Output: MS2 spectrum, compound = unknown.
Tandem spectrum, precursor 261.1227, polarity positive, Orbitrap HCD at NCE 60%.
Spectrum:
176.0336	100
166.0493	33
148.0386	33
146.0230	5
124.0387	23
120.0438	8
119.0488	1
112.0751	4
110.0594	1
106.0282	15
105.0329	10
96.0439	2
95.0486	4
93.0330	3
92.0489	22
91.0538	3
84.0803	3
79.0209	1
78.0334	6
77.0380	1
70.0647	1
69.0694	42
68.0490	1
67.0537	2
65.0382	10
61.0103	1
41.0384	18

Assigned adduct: [M+H]+. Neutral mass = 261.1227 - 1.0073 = 260.1154 Da.
Accurate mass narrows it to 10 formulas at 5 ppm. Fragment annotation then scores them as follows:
C9H17ClN6O +0.7 ppm, 35%
C8H17N6O2P +1.4 ppm, 51%
C14H16N2O3 -2.6 ppm, 99%
C7H13FN8O2 +3.4 ppm, 62%
C6H18ClFN6O2 -3.7 ppm, 40%
Most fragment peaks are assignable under C14H16N2O3, so it is kept (-2.6 ppm, RDBE 8).
Fragment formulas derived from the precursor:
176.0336 C9H6NO3+, loss of piperidine (C5H11N)
148.0386 C8H6NO2+, loss of C6H11NO
92.0489 C6H6N+, loss of C8H11NO3
69.0694 C5H9+, loss of C9H8N2O3
41.0384 C3H5+, loss of C11H12N2O3
Possible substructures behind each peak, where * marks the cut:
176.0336 *C(=O)c1ccc2c(c1)NC(=O)CO2
148.0386 *c1ccc2c(c1)NC(=O)CO2
69.0694 *CCCCC*
Everything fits O=C1COc2ccc(C(=O)N3CCCCC3)cc2N1, a C14H16N2O3 molecule.
Exact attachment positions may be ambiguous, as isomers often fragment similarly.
